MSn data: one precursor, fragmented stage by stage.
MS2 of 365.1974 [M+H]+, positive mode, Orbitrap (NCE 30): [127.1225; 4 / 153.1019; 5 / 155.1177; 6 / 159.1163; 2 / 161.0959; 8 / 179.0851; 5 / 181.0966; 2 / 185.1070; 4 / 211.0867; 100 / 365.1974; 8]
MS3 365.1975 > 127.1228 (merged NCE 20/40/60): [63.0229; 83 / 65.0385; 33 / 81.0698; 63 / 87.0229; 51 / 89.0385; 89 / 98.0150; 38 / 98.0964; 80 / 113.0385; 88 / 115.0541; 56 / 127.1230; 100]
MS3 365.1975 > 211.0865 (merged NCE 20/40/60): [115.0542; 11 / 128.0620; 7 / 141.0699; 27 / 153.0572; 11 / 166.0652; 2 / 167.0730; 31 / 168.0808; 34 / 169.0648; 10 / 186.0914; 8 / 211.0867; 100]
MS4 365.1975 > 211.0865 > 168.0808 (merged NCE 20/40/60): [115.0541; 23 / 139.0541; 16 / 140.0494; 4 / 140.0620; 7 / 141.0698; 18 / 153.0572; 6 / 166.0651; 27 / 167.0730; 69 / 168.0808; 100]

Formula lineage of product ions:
C21H25N4O2+ -(C14H10N2O2)-> C7H15N2+
C21H25N4O2+ -(C8H14N2O)-> C13H11N2O+ -(CHNO)-> C12H10N+
Formula: C21H24N4O2
Smiles: Cc1nc(NC(=O)N2CC(=O)NC3CCCCC32)ccc1-c1ccccc1
